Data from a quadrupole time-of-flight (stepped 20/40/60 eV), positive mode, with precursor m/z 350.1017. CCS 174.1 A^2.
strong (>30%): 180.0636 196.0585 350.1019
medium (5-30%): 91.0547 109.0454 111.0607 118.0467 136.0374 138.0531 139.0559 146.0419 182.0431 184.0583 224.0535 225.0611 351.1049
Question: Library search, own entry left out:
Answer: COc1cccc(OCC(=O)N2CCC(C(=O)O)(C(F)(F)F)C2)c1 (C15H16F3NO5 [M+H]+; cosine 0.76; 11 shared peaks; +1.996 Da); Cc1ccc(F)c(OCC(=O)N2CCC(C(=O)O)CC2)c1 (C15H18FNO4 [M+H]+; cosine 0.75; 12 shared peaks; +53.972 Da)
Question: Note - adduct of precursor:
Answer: [M+H]+
Question: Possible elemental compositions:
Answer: C15H15F4NO4 (+2.0 ppm), C9H16F4N5O3P (+5.0 ppm), C14H17F2NO7 (-8.3 ppm); 95 CHNOPSFCl formulas within 10 ppm
Question: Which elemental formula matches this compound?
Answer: C15H15F4NO4
Question: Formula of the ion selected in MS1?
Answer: C15H16F4NO4+
Question: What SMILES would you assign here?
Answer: Cc1ccc(F)c(OCC(=O)N2CCC(C(=O)O)(C(F)(F)F)C2)c1
